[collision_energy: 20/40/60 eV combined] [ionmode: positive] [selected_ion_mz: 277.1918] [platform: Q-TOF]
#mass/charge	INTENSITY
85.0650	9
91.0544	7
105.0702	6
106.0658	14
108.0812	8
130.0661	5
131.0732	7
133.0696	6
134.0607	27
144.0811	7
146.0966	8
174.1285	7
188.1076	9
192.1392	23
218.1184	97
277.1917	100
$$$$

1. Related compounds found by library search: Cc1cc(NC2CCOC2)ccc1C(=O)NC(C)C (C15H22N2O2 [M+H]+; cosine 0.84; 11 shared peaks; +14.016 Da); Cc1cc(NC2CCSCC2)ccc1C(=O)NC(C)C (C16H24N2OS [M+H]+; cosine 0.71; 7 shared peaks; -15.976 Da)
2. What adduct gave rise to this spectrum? [M+H]+
3. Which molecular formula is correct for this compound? C16H24N2O2
4. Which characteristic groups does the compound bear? amide; aniline nitrogen; benzene ring
5. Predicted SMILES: Cc1cc(NC2CCOC2C)ccc1C(=O)NC(C)C
6. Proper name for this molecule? 2-methyl-4-[(2-methyloxolan-3-yl)amino]-N-(propan-2-yl)benzamide
